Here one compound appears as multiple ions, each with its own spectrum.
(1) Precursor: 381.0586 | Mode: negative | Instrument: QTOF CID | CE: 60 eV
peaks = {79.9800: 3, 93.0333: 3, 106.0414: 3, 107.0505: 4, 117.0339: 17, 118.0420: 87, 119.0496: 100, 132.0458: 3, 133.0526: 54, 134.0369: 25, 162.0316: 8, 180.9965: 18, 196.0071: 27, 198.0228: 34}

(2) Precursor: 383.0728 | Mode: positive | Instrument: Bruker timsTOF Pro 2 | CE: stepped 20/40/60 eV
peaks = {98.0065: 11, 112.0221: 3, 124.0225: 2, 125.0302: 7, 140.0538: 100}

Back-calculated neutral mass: 382.0659 from 381.0586 as [M-H]-, 382.0655 from 383.0728 as [M+H]+.
FORMULA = C16H18N2O5S2
FRAGMENTS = from the [M+H]+ precursor, 140.0538 C7H10NS+; 125.0302 C6H7NS+
SMILES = CCC(C)(NS(=O)(=O)c1ccc2c(c1)CC(C(=O)O)O2)c1nccs1
